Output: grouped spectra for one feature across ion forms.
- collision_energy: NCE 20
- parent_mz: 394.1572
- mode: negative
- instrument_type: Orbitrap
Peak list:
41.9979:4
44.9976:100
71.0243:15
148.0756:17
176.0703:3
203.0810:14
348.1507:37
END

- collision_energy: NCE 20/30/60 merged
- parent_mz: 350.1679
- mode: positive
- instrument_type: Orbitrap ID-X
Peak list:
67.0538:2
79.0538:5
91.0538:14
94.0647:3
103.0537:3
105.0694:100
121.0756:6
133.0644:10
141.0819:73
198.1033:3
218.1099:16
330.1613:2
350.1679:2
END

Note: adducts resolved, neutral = 349.1590 from 394.1572 as [M+HCOO]-, 349.1606 from 350.1679 as [M+H]+.
Formula:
C18H21F2N3O2
Identify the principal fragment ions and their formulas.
from the [M+H]+ precursor, 218.1099 C9H14F2N3O+, 141.0819 C7H10FN2+, 133.0644 C9H9O+, 105.0694 C8H9+, 91.0538 C7H7+
Proposed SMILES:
O=C(CCc1ccccc1)NCc1nc(C2CCC(F)(F)CC2)no1
